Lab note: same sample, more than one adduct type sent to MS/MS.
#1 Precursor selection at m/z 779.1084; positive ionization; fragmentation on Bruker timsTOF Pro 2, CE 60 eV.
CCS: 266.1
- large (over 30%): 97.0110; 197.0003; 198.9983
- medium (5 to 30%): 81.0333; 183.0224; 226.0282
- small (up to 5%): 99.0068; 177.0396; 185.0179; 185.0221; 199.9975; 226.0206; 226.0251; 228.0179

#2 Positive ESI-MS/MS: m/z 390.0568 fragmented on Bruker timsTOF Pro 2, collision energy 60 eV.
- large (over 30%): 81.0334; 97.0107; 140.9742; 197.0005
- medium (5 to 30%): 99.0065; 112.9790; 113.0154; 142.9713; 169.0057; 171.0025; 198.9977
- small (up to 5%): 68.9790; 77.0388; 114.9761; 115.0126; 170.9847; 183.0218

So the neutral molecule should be 389.0506 from 779.1084 as [2M+H]+, 389.0495 from 390.0568 as [M+H]+.
1. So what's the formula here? C19H16ClNO4S
2. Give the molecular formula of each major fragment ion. from the [2M+H]+ precursor, 226.0251 C10H9ClNO3+; 197.0003 C9H6ClO3+; 97.0110 C5H5S+; 81.0333 C5H5O+
3. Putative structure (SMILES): O=C(c1cc(Cl)c2c(c1)OCCO2)N(Cc1ccco1)Cc1cccs1
